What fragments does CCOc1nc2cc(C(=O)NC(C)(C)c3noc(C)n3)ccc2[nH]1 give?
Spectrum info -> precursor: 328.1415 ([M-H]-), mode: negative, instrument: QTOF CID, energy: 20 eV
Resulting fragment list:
- 244.110(999)
- 328.142(842)
- 83.025(242)
- 216.078(218)
- 300.110(38)
- 215.070(36)
CCS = 190.0
